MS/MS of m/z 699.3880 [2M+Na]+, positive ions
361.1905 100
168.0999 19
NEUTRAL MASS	338.2006
FORMULA	C18H27FN2O3
FRAGMENTS	168.0999 C7H15NNaO2+
GROUPS	alcohol; urea; benzene ring; morpholine; aryl fluoride
SMILES	CC(O)CC1COCCN1C(=O)NCC(C)(C)c1cccc(F)c1
NAME	N-[2-(3-fluorophenyl)-2-methylpropyl]-3-(2-hydroxypropyl)morpholine-4-carboxamide
INSTRUMENT	Bruker timsTOF Pro 2
COLLISION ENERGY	60 eV
CCS	257.8
